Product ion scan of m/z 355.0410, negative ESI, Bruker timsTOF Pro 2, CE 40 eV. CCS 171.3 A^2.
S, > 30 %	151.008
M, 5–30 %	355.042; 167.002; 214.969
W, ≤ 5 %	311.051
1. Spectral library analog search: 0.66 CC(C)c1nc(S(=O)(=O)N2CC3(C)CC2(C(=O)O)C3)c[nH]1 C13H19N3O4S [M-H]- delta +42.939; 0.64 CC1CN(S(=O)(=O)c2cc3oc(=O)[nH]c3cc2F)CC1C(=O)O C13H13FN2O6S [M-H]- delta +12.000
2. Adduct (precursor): [M-H]-
3. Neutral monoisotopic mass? 356.0478
4. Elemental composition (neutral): C14H13FN2O6S
5. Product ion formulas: 311.051 C13H12FN2O4S-, 214.969 C7H2FNO4S-
6. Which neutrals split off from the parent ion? CO2 (carbon dioxide) to 311.051
7. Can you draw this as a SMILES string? c1(=O)[nH]c2cc(F)c(S(=O)(=O)N3C4CCC3C(C(=O)O)C4)cc2o1
